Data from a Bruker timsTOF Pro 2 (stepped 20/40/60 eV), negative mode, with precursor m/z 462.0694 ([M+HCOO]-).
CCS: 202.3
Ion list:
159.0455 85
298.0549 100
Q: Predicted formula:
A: C20H19NO5S2
Q: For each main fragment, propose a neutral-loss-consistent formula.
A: 298.0549 C16H12NO3S-; 159.0455 C10H7O2-
Q: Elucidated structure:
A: Cc1ccc2c(=O)cc(C(=O)N(Cc3cccs3)C3CCS(=O)(=O)C3)oc2c1
